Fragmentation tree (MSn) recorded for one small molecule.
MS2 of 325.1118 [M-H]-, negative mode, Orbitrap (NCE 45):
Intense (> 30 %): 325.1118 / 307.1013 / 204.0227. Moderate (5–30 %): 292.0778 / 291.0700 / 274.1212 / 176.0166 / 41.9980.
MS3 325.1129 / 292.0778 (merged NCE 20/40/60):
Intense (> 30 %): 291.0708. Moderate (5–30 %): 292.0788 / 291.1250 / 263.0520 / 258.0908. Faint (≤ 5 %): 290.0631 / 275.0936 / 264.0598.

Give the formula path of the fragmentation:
C17H17N4OS-, minus CH5O gives C16H12N4S-
Which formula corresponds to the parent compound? C17H18N4OS
What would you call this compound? 3-(DIMETHYLAMINO)-N-[2-METHYL-5-(1H-PYRAZOL-5-YL)THIOPHEN-3-YL]BENZAMIDE
SMILES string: O=C(Nc1cc(-c2ccn[nH]2)sc1C)c1cccc(N(C)C)c1
